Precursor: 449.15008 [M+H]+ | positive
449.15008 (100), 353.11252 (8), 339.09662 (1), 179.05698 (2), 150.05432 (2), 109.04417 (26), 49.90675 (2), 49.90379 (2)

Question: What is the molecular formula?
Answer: C25H21FN2O5
Question: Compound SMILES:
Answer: O=C(COc1cccc2c1CCN(Cc1ccc(F)cc1)C2=O)Nc1ccc2c(c1)OCO2
Question: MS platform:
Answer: Orbitrap ID-X
Question: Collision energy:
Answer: NCE 20%
